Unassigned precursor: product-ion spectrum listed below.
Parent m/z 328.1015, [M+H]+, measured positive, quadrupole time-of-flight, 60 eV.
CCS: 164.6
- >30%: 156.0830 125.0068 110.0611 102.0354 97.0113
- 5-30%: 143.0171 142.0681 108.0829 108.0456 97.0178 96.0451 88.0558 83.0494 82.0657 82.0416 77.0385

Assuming [M+H]+, subtracting the adduct gives 328.1015 - 1.0073 = 327.0942 Da for the neutral.
59 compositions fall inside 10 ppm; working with C15H18FNO4S (+0.5 ppm; RDBE 7).
Consistent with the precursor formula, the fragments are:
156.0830 C8H11FNO+, loss of C7H8O3S
102.0354 C4H5FNO+, loss of C11H14O3S
88.0558 C4H7FN+, loss of C11H12O4S
83.0494 C5H7O+, loss of C10H12FNO3S
82.0657 C5H8N+, loss of C10H11FO4S
82.0416 C5H6O+, loss of C10H13FNO3S
77.0385 C6H5+, loss of C9H14FNO4S; phenyl
Hence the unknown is O1CCC(C(=O)N2CC(F)C2)(S(=O)(=O)c2ccccc2)CC1, corresponding to C15H18FNO4S.
